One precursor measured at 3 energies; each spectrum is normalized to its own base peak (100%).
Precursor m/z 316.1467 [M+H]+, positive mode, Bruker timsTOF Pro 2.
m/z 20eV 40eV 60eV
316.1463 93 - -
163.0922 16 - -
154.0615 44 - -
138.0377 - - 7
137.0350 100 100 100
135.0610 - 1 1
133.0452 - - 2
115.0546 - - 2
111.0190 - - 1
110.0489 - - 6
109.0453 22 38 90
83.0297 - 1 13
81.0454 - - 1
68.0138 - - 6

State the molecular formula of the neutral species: C17H18FN3O2. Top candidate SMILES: O=C(NCC1(c2cccc(F)c2)CCC1)c1cc2n(n1)CCO2.
